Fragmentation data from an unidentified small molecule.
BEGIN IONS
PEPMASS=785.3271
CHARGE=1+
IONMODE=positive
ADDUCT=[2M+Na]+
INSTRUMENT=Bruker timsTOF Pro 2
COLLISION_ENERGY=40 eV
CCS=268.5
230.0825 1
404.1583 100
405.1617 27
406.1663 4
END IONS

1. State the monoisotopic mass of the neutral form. 381.1689
2. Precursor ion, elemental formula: C42H46N6NaO8+
3. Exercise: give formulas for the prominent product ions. 404.1583 C21H23N3NaO4+
4. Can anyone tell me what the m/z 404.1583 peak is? C21H23N3NaO4+
5. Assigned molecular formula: C21H23N3O4
6. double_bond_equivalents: 12
7. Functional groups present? amide; benzene ring; pyrrolidine
8. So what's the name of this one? 3-(1-{4-[(3,5-dimethyl-1,2-oxazol-4-yl)methoxy]benzoyl}pyrrolidin-2-yl)-5-methyl-1,2-oxazole
9. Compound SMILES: c1(OCc2c(C)noc2C)ccc(C(=O)N2CCCC2c2cc(C)on2)cc1
